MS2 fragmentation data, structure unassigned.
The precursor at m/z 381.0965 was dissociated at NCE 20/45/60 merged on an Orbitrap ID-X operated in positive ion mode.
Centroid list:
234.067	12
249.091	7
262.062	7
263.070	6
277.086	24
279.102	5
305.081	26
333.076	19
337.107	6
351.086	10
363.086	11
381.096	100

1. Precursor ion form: [M+H]+
2. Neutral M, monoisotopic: 380.0896
3. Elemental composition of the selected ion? C21H17O7+
4. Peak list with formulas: 363.086 C21H15O6+; 351.086 C20H15O6+; 333.076 C20H13O5+; 305.081 C19H13O4+; 277.086 C18H13O3+; 263.070 C17H11O3+; 262.062 C17H10O3+; 249.091 C17H13O2+
5. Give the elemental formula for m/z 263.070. C17H11O3+
6. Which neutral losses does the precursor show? H2O (water) to 363.086, CH2O (formaldehyde) to 351.086
7. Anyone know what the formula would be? C21H16O7
8. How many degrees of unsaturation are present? 14
9. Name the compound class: Lignans, neolignans and related compounds / Arylnaphthalene lignans
10. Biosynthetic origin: Shikimates and Phenylpropanoids / Lignans / Arylnaphthalene and aryltetralin lignans
11. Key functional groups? lactone, phenol, methoxy, benzene ring
12. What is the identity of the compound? Diphyllin
13. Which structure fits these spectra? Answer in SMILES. COc1cc2c(O)c3c(c(-c4ccc5c(c4)OCO5)c2cc1OC)C(=O)OC3
14. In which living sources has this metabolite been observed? Cleistanthus collinus, Justicia procumbens, among others
